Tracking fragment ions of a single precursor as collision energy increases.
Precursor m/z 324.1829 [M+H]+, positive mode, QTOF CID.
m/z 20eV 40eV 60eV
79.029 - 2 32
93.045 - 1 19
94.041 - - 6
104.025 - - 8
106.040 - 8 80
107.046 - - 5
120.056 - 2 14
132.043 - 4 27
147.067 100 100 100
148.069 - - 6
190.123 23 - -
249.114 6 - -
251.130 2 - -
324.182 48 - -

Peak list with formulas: 190.123 C12H16NO+, 147.067 C7H7N4+, 120.056 C6H6N3+, 106.040 C5H4N3+, 93.045 C5H5N2+, 79.029 C4H3N2+
Which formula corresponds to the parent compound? C18H21N5O
Please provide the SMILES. CN(CC1OCCN(C)C1c1ccccc1)c1nccnc1C#N
